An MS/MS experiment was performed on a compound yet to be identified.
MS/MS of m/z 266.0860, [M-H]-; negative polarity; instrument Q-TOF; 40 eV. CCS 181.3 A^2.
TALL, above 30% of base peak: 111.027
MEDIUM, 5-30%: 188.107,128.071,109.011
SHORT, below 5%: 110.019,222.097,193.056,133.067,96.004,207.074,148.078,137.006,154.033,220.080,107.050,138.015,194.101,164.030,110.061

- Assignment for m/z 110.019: C6H6S-
- Elemental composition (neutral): C13H17NO3S
- Write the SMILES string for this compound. O=C(c1cc(C)sc1C)N1CCC(C(=O)O)CC1
